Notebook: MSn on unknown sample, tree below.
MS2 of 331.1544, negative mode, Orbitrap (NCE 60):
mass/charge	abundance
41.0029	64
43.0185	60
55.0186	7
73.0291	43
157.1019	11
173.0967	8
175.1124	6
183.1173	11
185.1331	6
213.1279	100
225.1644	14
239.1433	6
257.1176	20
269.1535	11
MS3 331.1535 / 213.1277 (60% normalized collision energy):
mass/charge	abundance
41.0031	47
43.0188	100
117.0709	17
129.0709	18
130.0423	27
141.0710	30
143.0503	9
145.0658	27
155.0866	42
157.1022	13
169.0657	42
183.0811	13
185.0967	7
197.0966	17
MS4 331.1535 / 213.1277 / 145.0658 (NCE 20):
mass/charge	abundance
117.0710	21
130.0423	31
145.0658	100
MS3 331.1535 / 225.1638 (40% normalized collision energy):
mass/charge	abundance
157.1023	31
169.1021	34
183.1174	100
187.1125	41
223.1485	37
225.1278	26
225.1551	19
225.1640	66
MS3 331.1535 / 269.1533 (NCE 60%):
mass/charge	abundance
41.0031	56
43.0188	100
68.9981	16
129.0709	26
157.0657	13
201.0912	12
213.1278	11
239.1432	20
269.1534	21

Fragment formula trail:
C19H23O5-, minus C4H6O4 gives C15H17O-, minus C5H8 gives C10H9O-
C19H23O5-, minus C2H2O5 gives C17H21-
C19H23O5-, minus CH2O3 gives C18H21O2-
{"adduct": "[M-H]-", "formula": "C19H24O5", "class": "Prenol lipids / Diterpenoids", "np_class": "Terpenoids > Diterpenoids > Gibberellins", "smiles": "C=C1CC23CC1CCC2C12CCC(O)C(C)(C(=O)O1)C2C3C(=O)O", "name": "Gibberellin A4"}
